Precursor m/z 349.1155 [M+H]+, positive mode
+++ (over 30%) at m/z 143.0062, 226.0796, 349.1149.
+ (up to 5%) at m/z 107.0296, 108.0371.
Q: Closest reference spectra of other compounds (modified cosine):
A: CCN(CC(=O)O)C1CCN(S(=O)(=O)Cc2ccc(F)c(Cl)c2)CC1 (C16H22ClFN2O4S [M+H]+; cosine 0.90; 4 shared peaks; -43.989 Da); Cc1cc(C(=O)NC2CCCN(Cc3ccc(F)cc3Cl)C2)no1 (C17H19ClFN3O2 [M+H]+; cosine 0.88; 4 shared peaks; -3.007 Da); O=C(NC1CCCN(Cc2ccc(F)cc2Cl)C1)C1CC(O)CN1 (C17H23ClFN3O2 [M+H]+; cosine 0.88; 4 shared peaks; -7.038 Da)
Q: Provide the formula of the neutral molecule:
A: C15H22ClFN2O2S
Q: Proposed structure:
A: c1cc(F)cc(CN2CCC(N(CC)S(C)(=O)=O)CC2)c1Cl
Q: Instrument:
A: Bruker timsTOF Pro 2
Q: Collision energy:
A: stepped 20/40/60 eV
Q: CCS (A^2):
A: 174.3
